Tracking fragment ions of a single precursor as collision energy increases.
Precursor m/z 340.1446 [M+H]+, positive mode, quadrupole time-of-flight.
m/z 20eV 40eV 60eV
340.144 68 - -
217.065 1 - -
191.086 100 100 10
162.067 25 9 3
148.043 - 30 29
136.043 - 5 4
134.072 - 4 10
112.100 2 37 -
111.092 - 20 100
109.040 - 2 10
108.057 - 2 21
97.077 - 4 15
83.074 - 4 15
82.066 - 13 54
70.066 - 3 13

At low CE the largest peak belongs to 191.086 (C7H15N2O2S+); by high CE, 111.092 (C6H11N2+) is largest.
fragments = 191.086 C7H15N2O2S+; 162.067 C8H8N3O+; 148.043 C5H10NO2S+; 112.100 C6H12N2+; 111.092 C6H11N2+; 109.040 C5H5N2O+; 108.057 C5H6N3+; 97.077 C5H9N2+
formula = C14H21N5O3S
smiles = Cn1cc(-c2cc(CN3CCCN(S(C)(=O)=O)CC3)on2)cn1
